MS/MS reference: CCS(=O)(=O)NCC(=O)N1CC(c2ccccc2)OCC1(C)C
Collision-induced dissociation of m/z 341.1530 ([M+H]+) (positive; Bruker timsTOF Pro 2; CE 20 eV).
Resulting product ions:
120.0812	999
269.0960	924
341.1532	121
271.0937	78
159.0920	73
122.0274	62
142.0655	56
176.0946	30
132.0813	20
Collision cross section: 170.8
